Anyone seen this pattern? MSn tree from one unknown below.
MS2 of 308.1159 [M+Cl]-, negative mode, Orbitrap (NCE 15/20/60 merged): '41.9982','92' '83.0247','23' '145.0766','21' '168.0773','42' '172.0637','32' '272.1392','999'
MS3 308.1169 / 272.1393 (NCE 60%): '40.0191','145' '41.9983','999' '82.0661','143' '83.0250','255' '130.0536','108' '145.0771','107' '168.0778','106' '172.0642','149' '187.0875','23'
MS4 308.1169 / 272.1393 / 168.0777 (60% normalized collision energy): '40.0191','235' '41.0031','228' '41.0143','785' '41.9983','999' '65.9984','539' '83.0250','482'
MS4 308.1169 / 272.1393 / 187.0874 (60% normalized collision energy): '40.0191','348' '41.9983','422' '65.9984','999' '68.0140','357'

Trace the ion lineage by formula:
C15H19ClN3O2-, minus ClH gives C15H18N3O2-, minus C8H8 gives C7H10N3O2-
Elemental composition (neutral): C15H19N3O2
Structure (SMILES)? CC(Nc1cc(=O)n(C(C)C)c(=O)[nH]1)c1ccccc1
Putative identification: Mavacamten
